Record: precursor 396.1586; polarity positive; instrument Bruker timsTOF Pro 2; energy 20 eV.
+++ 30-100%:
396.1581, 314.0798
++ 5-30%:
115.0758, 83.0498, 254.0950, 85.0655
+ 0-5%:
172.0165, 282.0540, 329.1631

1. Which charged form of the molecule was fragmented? [M+H]+
2. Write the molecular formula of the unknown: C20H26ClNO5
3. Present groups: amide, methoxy, benzene ring, aryl chloride
4. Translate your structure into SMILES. COC(C(=O)N(c1cc2c(cc1Cl)OCO2)C1CCCCC1)C1CCOC1
